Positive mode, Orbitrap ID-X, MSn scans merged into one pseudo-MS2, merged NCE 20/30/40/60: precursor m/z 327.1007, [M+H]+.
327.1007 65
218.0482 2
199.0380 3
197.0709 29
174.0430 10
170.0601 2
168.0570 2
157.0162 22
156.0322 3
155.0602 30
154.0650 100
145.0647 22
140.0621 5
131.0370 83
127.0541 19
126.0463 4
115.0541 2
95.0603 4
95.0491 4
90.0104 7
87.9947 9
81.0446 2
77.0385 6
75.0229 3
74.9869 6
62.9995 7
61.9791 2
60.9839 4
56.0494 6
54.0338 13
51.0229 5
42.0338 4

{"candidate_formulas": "C17H15ClN4O (0.0 ppm), C22H14O3 (-2.7 ppm), C14H21ClF2O2S (+4.7 ppm); 38 CHNOPSFCl formulas within 5 ppm", "formula": "C17H15ClN4O", "fragments": "197.0709 C12H9N2O+; 174.0430 C6H9ClN3O+; 157.0162 C6H6ClN2O+; 154.0650 C11H8N+; 131.0370 C5H8ClN2+; 127.0541 C10H7+; 126.0463 C10H6+; 77.0385 C6H5+", "groups": "amide, benzene ring, pyrazole, aryl chloride", "smiles": "Cc1nn(C)c(C(=O)NN=Cc2cccc3ccccc23)c1Cl"}
